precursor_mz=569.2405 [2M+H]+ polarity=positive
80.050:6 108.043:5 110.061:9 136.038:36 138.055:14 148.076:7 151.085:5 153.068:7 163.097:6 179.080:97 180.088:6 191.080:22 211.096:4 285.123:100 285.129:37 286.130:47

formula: C16H16N2O3
fragments: 285.123 C16H17N2O3+; 191.080 C10H11N2O2+; 179.080 C9H11N2O2+; 138.055 C7H8NO2+; 136.038 C7H6NO2+
smiles: Cn1ccc(C(=O)N2CCOc3ccccc3C2)cc1=O
name: 1-methyl-4-(2,3,4,5-tetrahydro-1,4-benzoxazepine-4-carbonyl)-1,2-dihydropyridin-2-one
instrument: Bruker timsTOF Pro 2
collision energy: 60 eV
ccs: 225.2
